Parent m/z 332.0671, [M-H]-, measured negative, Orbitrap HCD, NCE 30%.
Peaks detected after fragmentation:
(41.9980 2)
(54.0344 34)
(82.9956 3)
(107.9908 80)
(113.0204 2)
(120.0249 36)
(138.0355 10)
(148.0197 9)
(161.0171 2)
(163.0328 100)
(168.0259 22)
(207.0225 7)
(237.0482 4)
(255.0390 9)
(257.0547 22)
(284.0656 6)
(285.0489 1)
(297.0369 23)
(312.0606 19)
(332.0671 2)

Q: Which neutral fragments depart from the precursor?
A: FH (hydrogen fluoride) to 312.0606
Q: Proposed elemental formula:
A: C16H13F2N3OS
Q: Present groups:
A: amide; benzene ring; thiophene; pyrazole; aryl fluoride
Q: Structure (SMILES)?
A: c1(C(=O)NCc2ccc(F)cc2F)cc(-c2cccs2)nn1C
